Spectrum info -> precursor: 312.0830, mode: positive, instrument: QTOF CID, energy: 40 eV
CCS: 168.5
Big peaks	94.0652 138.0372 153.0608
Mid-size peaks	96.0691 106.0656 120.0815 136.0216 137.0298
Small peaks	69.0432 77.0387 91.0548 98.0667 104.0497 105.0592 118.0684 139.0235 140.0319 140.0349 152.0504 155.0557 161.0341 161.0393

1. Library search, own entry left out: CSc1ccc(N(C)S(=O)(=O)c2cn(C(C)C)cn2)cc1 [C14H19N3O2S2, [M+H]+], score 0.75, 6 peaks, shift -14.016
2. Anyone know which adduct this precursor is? [M+H]+
3. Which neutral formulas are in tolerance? C13H17N3O2S2 (-1.6 ppm), C15H12F3NO3 (-3.9 ppm), C11H18ClNO7 (-4.7 ppm), C7H14ClF4N5O2 (-4.8 ppm), C12H16ClF2NO4 (+6.9 ppm); 63 CHNOPSFCl formulas within 10 ppm
4. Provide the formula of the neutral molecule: C13H17N3O2S2
5. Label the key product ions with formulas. 153.0608 C8H11NS+, 138.0372 C7H8NS+, 137.0298 C7H7NS+, 136.0216 C7H6NS+, 96.0691 C5H8N2+
6. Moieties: aniline nitrogen, sulfonamide, thioether, benzene ring, pyrazole
7. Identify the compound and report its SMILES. CCn1cc(S(=O)(=O)N(C)c2ccccc2SC)cn1
